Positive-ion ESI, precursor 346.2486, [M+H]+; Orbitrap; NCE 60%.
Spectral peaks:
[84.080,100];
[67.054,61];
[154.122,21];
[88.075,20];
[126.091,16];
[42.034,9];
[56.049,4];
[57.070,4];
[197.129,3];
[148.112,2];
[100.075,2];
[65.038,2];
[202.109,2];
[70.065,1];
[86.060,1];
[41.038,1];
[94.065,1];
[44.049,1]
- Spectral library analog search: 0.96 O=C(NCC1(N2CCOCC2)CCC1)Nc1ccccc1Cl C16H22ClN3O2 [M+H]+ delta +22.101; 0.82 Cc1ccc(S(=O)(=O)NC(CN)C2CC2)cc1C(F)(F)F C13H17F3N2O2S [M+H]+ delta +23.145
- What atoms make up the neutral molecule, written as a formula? C20H31N3O2
- Any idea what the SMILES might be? CC(C)(C)c1ccc(NC(=O)NCC2(N3CCOCC3)CCC2)cc1
